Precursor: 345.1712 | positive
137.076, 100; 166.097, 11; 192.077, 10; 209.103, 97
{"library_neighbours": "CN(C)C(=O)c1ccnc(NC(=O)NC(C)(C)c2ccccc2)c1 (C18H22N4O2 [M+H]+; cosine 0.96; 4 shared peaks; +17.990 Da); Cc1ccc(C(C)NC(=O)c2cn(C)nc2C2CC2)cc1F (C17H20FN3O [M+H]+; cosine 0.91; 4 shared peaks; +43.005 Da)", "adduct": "[M+H]+", "formula": "C18H21FN4O2", "fragments": "209.103 C9H13N4O2+, 192.077 C9H10N3O2+, 166.097 C8H12N3O+, 137.076 C9H10F+", "smiles": "C(C)(NC(=O)Nc1ccc(C(=O)N(C)C)cn1)c1ccc(F)cc1C", "instrument": "Orbitrap ID-X", "collision_energy": "20% (normalized)"}
